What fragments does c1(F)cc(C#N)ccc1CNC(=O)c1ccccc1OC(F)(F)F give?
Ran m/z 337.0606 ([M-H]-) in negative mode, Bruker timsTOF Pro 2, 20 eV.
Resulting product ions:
m/z & intensità \\
84.9909 & 100 \\
127.0304 & 61 \\
175.0318 & 58 \\
155.0253 & 43 \\
317.0534 & 27 \\
231.0574 & 16 \\
337.0626 & 11 \\
120.0256 & 4 \\
100.0188 & 2 \\
